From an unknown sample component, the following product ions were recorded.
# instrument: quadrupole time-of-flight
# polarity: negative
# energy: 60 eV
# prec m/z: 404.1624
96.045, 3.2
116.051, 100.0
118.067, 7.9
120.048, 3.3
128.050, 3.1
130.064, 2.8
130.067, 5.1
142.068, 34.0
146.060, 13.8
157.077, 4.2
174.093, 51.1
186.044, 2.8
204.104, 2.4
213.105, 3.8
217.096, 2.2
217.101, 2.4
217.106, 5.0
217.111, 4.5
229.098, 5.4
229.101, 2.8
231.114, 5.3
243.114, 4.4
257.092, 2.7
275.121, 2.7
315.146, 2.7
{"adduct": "[M-H]-", "formula": "C23H23N3O4", "smiles": "O=C(NC(Cc1c[nH]c2ccccc12)C(=O)O)c1ccc(N2CCCCC2=O)cc1"}
